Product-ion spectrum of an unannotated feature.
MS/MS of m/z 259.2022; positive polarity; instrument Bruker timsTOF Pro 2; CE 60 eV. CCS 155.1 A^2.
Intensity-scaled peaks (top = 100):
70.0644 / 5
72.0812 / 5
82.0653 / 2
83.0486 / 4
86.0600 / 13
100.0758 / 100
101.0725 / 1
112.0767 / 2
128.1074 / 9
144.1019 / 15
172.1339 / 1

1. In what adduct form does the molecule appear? [M+H]+
2. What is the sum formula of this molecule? C13H26N2O3
3. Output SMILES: COC1CC(CO)N(CCCN2CCOCC2)C1
4. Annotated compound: [(2S,4R)-4-methoxy-1-[3-(morpholin-4-yl)propyl]pyrrolidin-2-yl]methanol
